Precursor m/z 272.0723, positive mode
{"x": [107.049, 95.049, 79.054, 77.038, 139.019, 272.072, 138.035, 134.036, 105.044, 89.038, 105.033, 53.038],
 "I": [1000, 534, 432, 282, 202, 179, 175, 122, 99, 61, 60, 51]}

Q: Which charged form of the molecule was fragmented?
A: [M+H]+
Q: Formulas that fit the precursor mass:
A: C7H12ClF2N5O2 (+1.0 ppm), C15H10FNO3 (+2.0 ppm), C12H15Cl2N3 (+2.7 ppm); 16 CHNOPSFCl formulas within 5 ppm
Q: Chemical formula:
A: C15H10FNO3
Q: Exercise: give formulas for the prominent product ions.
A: 95.049 C6H7O+; 77.038 C6H5+
Q: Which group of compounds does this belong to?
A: Azoles / Oxazoles
Q: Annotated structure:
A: C=Cc1cc(O)cc2nc(-c3ccc(O)c(F)c3)oc12
Q: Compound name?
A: Prinaberel
Q: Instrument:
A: Orbitrap ID-X
Q: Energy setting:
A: 60% (normalized)
